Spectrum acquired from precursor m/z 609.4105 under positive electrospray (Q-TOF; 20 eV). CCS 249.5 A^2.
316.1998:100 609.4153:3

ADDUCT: [2M+Na]+
FORMULA: C16H27N3O2
FRAGMENTS: 316.1998 C16H27N3NaO2+
